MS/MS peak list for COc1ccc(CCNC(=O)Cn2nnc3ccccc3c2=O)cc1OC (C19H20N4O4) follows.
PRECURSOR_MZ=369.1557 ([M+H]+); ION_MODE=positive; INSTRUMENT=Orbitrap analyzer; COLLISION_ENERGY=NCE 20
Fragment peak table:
165.0911, 100 C10H13O2+; 267.1019, 21; 120.0444, 18; 194.1178, 12 C11H16NO2+; 150.0676, 7 C9H10O2+; 252.1021, 5; 105.0336, 4 C7H5O+; 297.0997, 4; 281.1289, 4; 162.0915, 4 C10H12NO+; 132.0445, 3; 177.0913, 3 C11H13O2+; 309.1237, 3; 266.1179, 2; 284.1288, 2
